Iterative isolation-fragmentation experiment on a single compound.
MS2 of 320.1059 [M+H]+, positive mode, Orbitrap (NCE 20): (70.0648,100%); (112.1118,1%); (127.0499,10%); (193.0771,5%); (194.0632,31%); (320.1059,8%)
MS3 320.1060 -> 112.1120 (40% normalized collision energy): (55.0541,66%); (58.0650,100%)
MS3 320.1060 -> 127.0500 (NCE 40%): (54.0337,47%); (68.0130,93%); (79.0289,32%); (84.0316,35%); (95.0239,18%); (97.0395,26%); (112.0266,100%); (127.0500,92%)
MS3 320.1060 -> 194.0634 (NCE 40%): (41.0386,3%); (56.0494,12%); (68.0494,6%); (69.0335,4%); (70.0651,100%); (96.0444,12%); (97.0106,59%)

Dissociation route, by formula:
C15H18N3O3S+ -(C10H11NOS)-> C5H7N2O2+
C15H18N3O3S+ -(C5H6N2O2)-> C10H12NOS+
1. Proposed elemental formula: C15H17N3O3S
2. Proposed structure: COc1nccnc1OC1CCN(C(=O)Cc2ccsc2)C1
